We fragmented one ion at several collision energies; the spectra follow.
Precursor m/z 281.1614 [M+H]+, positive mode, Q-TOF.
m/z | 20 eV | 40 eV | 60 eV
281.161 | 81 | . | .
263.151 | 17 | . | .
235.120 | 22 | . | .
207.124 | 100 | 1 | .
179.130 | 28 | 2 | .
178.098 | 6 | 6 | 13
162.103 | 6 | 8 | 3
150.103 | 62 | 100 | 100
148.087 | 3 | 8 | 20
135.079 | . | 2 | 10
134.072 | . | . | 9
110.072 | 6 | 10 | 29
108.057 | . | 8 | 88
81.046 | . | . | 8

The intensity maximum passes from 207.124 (C10H15N4O+) at low energy to 150.103 (C8H12N3+) at high energy.
Fragments	263.151 C13H19N4O2+; 235.120 C11H15N4O2+; 207.124 C10H15N4O+; 179.130 C9H15N4+; 178.098 C9H12N3O+; 150.103 C8H12N3+; 148.087 C8H10N3+; 110.072 C5H8N3+
Formula	C13H20N4O3
Smiles	CCOCC(=O)NC1CCCN(c2ccn(C)n2)C1=O
